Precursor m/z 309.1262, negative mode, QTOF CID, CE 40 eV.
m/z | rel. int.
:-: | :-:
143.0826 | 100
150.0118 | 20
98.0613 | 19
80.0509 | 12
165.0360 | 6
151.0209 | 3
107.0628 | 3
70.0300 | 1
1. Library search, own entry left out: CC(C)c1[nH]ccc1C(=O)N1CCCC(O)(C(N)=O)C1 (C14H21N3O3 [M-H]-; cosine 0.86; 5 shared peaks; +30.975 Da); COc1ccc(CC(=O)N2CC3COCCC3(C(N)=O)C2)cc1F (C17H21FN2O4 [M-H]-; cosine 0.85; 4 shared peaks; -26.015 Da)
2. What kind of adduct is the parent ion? [M-H]-
3. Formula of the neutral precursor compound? C15H19FN2O4
4. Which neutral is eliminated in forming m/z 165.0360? C6H12N2O2
5. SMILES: COc1ccc(F)cc1CC(=O)N1CCCC(O)(C(N)=O)C1
